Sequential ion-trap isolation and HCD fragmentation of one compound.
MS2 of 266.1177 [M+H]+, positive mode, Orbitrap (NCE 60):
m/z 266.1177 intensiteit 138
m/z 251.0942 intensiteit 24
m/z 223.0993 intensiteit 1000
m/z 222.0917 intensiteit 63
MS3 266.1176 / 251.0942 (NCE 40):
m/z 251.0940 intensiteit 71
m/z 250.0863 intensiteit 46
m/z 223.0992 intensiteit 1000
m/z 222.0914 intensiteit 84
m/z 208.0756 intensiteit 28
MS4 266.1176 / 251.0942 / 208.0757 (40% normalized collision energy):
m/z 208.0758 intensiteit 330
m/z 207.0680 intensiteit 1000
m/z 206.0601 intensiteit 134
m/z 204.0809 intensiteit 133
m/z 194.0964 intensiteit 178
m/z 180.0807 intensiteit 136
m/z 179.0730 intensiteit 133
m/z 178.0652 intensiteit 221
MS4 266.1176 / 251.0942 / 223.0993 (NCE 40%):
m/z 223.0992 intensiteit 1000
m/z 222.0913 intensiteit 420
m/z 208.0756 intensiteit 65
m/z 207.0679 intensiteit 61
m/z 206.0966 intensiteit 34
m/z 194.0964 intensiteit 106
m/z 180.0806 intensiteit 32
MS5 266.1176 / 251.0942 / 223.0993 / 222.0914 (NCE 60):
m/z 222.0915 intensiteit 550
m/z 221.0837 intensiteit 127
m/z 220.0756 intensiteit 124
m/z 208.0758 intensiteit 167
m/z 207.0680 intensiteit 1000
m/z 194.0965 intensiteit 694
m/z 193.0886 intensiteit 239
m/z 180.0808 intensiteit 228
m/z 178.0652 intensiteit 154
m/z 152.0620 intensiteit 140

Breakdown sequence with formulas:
C17H16NO2+, minus CH3 gives C16H13NO2+, minus C2H3O gives C14H10NO+
C17H16NO2+, minus CH3 gives C16H13NO2+, minus CO gives C15H13NO+, minus H gives C15H12NO+
Question: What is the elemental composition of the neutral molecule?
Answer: C17H15NO2
Question: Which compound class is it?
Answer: Organoheterocyclic compounds > Quinolines and derivatives > Phenylquinolines
Question: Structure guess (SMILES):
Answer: COc1ccc2c(-c3ccc(O)c(C)c3)ccnc2c1
